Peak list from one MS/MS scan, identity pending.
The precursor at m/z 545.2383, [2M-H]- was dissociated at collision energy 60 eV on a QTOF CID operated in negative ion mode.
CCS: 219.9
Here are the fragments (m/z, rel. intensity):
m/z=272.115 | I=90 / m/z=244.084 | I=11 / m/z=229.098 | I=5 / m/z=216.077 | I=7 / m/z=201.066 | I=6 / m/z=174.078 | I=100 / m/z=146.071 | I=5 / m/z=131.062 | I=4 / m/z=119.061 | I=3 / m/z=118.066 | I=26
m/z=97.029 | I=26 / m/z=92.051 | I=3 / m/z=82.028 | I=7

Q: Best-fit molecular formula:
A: C13H15N5O2
Q: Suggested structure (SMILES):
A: N(C(=O)C1(O)CCC1)c1ccc(Cc2nnn[nH]2)cc1
